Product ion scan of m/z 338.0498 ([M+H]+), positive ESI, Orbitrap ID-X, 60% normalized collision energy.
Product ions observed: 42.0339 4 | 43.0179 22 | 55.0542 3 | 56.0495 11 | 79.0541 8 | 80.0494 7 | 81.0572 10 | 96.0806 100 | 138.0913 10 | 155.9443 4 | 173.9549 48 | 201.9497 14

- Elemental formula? C14H16BrN3O2
- Chemical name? 5-bromo-N-[2-(3,5-dimethyl-1,2-oxazol-4-yl)propan-2-yl]pyridine-2-carboxamide
- Candidate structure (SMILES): Cc1noc(C)c1C(C)(C)NC(=O)c1ccc(Br)cn1
